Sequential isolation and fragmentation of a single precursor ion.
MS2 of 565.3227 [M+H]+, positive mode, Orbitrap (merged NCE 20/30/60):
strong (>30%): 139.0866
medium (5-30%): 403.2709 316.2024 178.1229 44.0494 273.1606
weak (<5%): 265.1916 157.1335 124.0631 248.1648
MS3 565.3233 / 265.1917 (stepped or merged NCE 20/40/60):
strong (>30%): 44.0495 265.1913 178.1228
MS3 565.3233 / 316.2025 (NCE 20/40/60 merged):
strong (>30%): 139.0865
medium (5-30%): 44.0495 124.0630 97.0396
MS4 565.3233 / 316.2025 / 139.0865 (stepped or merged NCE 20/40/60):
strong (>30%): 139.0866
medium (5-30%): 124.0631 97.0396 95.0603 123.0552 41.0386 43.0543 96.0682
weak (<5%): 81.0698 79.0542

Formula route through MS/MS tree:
C28H45N4O8+, minus C13H20N2O6 gives C15H25N2O2+
C28H45N4O8+, minus C10H19NO6 gives C18H26N3O2+, minus C11H15NO gives C7H11N2O+
FORMULA	C28H44N4O8
NAME	Mizagliflozin
SMILES	Cc1cc(OCCCNCC(C)(C)C(N)=O)ccc1Cc1c(OC2OC(CO)C(O)C(O)C2O)n[nH]c1C(C)C
